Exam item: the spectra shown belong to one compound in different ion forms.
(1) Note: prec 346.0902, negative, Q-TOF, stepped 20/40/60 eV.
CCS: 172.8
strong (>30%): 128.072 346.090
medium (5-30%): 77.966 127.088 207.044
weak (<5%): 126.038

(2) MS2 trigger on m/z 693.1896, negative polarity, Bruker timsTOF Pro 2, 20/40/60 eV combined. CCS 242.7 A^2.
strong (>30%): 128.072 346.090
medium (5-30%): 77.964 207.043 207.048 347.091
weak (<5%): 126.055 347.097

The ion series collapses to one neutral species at 347.0975 from 346.0902 as [M-H]-, 347.0984 from 693.1896 as [2M-H]-.
FORMULA	C13H21N3O4S2
FRAGMENTS	from the [2M-H]- precursor, 346.090 C13H20N3O4S2-; 128.072 C6H10NO2-; 77.964 NO2S-
SMILES	CCc1cnc(CCNS(=O)(=O)N2CCC(C(=O)O)CC2)s1
